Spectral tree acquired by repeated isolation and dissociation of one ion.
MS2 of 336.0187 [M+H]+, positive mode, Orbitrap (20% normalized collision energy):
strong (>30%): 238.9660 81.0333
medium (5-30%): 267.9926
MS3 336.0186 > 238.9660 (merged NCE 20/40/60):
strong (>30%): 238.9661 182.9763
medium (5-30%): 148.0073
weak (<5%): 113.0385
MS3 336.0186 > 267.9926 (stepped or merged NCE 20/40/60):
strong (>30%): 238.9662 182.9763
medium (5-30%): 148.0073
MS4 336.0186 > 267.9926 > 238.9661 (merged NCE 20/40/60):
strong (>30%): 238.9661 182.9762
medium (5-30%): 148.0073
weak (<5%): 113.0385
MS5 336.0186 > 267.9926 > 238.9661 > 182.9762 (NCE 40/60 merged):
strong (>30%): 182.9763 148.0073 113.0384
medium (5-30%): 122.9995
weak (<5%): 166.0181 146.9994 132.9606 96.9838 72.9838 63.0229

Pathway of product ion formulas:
C16H12Cl2NO3+ -(C5H7NO)-> C11H5Cl2O2+
C16H12Cl2NO3+ -(C4H4O)-> C12H8Cl2NO2+ -(CH3N)-> C11H5Cl2O2+ -(C2O2)-> C9H5Cl2+
{"formula": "C16H11Cl2NO3", "smiles": "O=C(NCc1ccco1)c1ccc(-c2ccc(Cl)c(Cl)c2)o1"}
